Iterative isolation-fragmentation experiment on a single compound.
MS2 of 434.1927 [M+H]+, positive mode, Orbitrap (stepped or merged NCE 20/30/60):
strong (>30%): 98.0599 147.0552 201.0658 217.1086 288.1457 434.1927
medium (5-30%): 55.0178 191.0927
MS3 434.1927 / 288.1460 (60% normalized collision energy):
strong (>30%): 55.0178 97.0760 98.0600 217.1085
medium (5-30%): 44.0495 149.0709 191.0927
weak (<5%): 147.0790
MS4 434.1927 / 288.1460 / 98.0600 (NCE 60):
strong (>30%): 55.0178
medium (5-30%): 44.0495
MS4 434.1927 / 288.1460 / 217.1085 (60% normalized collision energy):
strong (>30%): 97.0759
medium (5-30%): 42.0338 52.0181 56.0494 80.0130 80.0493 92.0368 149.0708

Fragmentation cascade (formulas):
C22H24N7O3+, minus C8H6N2O gives C14H18N5O2+, minus C9H10N4O gives C5H8NO+
C22H24N7O3+, minus C8H6N2O gives C14H18N5O2+, minus C3H5NO gives C11H13N4O+
What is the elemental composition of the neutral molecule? C22H23N7O3. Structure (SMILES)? Cc1cc(C)n(-c2ccc(=O)n(CCNC(=O)CCn3cnc4ccccc4c3=O)n2)n1.
